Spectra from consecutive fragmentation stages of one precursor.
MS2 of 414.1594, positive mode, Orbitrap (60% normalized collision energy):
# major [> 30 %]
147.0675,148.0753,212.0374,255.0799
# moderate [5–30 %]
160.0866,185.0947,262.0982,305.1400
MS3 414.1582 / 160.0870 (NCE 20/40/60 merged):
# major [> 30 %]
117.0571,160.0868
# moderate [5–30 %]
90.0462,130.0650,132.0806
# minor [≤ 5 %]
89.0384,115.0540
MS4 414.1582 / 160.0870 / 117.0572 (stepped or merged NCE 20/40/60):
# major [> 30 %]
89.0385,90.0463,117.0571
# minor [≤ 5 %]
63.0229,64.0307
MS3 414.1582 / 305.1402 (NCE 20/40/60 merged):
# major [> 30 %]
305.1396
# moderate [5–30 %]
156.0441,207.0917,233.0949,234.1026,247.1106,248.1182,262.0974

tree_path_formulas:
C20H24N5O3S+, minus C11H14N2O3S gives C9H10N3+, minus CH3N2 gives C8H7N+
C20H24N5O3S+, minus C2H7NO2S gives C18H17N4O+
How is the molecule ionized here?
[M+H]+
Elemental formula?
C20H23N5O3S
Which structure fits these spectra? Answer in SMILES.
Cc1cc(-c2cccnc2)nn1CCNC(=O)c1ccc(S(=O)(=O)N(C)C)cc1
